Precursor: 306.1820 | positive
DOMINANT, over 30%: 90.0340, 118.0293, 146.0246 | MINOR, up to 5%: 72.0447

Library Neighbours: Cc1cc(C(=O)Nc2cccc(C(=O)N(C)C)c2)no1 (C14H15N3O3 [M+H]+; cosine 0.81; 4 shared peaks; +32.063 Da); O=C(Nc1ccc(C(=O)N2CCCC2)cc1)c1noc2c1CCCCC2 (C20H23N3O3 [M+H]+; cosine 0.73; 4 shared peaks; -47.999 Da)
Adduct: [M+H]+
Formula: C16H23N3O3
Precursor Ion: C16H24N3O3+
Groups: amide; alcohol; urea; benzene ring; pyrrolidine
Smiles: CN(C)C(=O)Nc1cccc(C(=O)N2CC(O)C(C)(C)C2)c1
Name: 1-[3-(4-hydroxy-3,3-dimethylpyrrolidine-1-carbonyl)phenyl]-3,3-dimethylurea
Instrument: Bruker timsTOF Pro 2
Collision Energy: 60 eV
Ccs: 176.2
